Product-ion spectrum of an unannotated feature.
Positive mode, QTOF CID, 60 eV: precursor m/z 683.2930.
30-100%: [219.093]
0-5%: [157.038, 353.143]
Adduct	[2M+Na]+
Neutral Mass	330.1514
Precursor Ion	C34H44N8NaO2S2+
Fragments	219.093 C10H16N2NaS+; 157.038 C7H6N2NaO+
Formula	C17H22N4OS
Rdbe	9
Groups	urea, pyridine, thiazole
Smiles	Cc1nc2c(s1)CCCC2CN(C)C(=O)Nc1cnccc1C
Name	3-methyl-3-[(2-methyl-4,5,6,7-tetrahydro-1,3-benzothiazol-4-yl)methyl]-1-(4-methylpyridin-3-yl)urea
